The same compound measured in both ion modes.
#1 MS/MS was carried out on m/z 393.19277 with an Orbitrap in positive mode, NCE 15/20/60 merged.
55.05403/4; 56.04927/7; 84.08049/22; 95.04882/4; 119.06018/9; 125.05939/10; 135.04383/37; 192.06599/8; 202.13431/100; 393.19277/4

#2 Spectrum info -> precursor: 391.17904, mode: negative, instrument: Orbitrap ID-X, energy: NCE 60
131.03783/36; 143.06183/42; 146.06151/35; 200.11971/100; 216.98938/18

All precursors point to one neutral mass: 392.1855 from 393.19277 as [M+H]+, 392.1863 from 391.17904 as [M-H]-.
Q: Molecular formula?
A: C22H24N4O3
Q: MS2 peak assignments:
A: from the [M+H]+ precursor, 202.13431 C12H16N3+, 192.06599 C10H10NO3+, 135.04383 C8H7O2+, 119.06018 C7H7N2+, 84.08049 C5H10N+
Q: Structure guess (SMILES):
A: C(=O)(CNC(=O)c1cccc(OC)c1)N1CCC(c2c[nH]c3ncccc23)CC1
